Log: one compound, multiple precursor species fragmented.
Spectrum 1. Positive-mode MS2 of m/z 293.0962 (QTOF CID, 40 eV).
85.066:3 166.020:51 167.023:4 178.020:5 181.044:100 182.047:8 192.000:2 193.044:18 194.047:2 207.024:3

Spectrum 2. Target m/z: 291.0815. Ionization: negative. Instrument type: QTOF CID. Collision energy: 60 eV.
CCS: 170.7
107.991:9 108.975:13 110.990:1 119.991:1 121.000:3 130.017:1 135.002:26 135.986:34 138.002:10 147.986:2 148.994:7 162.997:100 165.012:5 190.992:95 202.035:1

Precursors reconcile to 292.0889 from 293.0962 as [M+H]+; 292.0888 from 291.0815 as [M-H]-.
Molecular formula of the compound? C14H16N2O3S
Annotate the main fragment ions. from the [M-H]- precursor, 190.992 C8H3N2O2S-, 165.012 C7H5N2OS-, 162.997 C7H3N2OS-, 148.994 C7H3NOS-, 135.002 C6H3N2S-
Give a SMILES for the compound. COc1cccc2sc(NC(=O)C3CCCOC3)nc12
Compound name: N-(4-methoxy-1,3-benzothiazol-2-yl)oxane-3-carboxamide
